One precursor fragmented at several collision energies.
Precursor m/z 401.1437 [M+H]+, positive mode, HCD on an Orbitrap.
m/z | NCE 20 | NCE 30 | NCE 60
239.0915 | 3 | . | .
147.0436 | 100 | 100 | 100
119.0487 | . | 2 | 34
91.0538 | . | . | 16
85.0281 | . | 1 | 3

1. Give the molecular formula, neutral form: C18H24O10
2. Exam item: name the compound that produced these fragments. Regaloside A
3. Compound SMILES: O=C(C=Cc1ccc(O)cc1)OCC(O)COC1OC(CO)C(O)C(O)C1O
